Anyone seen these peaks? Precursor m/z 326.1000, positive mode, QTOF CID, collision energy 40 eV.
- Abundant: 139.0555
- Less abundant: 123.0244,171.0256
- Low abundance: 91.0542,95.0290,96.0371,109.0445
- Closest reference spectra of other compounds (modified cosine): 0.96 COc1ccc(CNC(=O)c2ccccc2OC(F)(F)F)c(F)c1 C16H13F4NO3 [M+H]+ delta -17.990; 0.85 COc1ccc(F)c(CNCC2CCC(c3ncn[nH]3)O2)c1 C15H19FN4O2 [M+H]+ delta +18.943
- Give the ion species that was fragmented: [M+H]+
- What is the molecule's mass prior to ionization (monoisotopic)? 325.0926
- Elemental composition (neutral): C16H14F3NO3
- Assigned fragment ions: 171.0256 C8H5F2O2+; 139.0555 C8H8FO+; 123.0244 C7H4FO+
- Inferred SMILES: COc1ccc(CNC(=O)c2ccccc2OC(F)F)c(F)c1
